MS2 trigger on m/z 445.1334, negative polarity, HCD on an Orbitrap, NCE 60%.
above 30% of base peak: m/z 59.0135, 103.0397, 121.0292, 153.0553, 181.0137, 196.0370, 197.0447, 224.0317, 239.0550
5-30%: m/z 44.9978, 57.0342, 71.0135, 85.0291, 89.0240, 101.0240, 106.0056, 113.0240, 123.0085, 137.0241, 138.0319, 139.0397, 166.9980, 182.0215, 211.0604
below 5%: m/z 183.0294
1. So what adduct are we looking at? [M-H]-
2. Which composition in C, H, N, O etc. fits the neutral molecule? C19H26O12
3. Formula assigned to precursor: C19H25O12-
4. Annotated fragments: 197.0447 C9H9O5-; 181.0137 C8H5O5-; 153.0553 C8H9O3-; 121.0292 C7H5O2-; 103.0397 C4H7O3-
5. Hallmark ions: 59.0135 = acetate or sugar cross-ring ion
6. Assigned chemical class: Phenylpropanoids and polyketides > Tannins > Hydrolyzable tannins
7. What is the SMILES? COc1cc(C(=O)OCC2OC(OC(C)(C)C(=O)O)C(O)C(O)C2O)cc(OC)c1O
